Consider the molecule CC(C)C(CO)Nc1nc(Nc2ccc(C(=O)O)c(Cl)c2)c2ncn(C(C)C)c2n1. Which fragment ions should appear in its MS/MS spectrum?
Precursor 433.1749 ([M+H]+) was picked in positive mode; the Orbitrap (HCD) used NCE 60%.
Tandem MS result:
mz:
317.055, 305.055, 288.028, 287.044, 273.065, 270.018, 263.033, 261.065, 259.049, 244.038, 225.089, 219.043, 180.081, 154.005, 134.046, 109.051, 69.070, 45.034
rel. int.:
117, 999, 273, 234, 32, 25, 30, 386, 30, 216, 25, 33, 21, 34, 136, 121, 112, 51
ann:
C13H10ClN6O2+, C12H10ClN6O2+, C12H7ClN5O2+, C12H8ClN6O+, -, C12H5ClN5O+, -, C11H10ClN6+, C11H8ClN6+, C11H7ClN5+, -, -, -, C7H5ClNO+, -, -, C5H9+, C2H5O+
